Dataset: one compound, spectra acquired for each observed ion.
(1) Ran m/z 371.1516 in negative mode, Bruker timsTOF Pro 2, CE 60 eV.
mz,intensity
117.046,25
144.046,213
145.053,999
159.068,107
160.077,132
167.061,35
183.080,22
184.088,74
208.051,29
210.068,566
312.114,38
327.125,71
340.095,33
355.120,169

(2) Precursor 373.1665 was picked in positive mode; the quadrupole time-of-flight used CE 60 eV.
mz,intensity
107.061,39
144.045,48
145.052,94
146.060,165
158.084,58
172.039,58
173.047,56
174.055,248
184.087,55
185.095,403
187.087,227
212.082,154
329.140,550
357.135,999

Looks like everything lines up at 372.1589 from 371.1516 as [M-H]-, 372.1592 from 373.1665 as [M+H]+ neutral.
1. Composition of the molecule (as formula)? C22H20N4O2
2. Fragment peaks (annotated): from the [M-H]- precursor, 355.120 C21H15N4O2-, 210.068 C12H8N3O-, 184.088 C11H10N3-, 160.077 C10H10NO-, 144.046 C9H6NO-
3. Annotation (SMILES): CC1(C)C(=O)Nc2ccc(C(=O)Nc3ccc(Nc4ccncc4)cc3)cc21
